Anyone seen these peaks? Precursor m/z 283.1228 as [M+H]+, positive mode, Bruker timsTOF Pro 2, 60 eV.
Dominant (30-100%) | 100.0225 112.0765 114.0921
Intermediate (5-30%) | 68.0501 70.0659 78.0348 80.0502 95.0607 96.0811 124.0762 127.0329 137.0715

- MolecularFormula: C12H18N4O2S
- Predicted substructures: lactam; alcohol; aniline nitrogen
- Molecule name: 3-[(3-cyclopropyl-1,2,4-thiadiazol-5-yl)amino]-1-(2-hydroxyethyl)piperidin-2-one
- Structure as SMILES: O=C1C(Nc2nc(C3CC3)ns2)CCCN1CCO
